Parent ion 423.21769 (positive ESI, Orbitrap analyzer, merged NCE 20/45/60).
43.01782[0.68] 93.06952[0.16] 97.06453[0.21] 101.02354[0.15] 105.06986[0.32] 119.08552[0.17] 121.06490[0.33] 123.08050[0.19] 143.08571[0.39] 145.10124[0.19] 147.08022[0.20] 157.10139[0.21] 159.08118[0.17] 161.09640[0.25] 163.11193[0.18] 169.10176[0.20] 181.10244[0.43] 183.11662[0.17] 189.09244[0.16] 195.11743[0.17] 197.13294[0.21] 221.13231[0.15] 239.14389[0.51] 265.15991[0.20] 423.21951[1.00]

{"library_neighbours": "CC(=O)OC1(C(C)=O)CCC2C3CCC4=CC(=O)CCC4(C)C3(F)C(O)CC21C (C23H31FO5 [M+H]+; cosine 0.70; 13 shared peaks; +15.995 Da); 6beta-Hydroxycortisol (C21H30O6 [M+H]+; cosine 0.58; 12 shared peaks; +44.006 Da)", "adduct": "[M+H]+", "neutral_mass": "422.2105", "candidate_formulas": "C23H31FO6 (-0.1 ppm), C21H33F3O3S (+0.4 ppm), C16H31FN6O4S (-1.8 ppm), C18H31F5O5 (+3.0 ppm), C13H31N10O2PS (+3.4 ppm); 55 CHNOPSFCl formulas within 5 ppm", "formula": "C23H31FO6", "fragments": "239.14389 C14H20FO2+; 181.10244 C11H14FO+; 161.09640 C11H13O+; 143.08571 C11H11+; 121.06490 C8H9O+; 105.06986 C8H9+; 97.06453 C6H9O+; 43.01782 C2H3O+", "class": "Pregnane steroids", "name": "Fludrocortisone acetate", "smiles": "CC(=O)OCC(=O)C1(O)CCC2C3CCC4=CC(=O)CCC4(C)C3(F)C(O)CC21C"}
